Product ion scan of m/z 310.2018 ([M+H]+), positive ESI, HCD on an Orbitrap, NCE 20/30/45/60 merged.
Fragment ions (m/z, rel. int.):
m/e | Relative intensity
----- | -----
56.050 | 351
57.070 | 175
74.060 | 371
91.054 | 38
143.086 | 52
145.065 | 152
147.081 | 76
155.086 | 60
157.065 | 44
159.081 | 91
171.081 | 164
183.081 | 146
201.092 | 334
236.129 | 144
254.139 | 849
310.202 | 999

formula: C17H27NO4
name: nadolol
smiles: CC(C)(C)NCC(O)COc1cccc2c1CC(O)C(O)C2
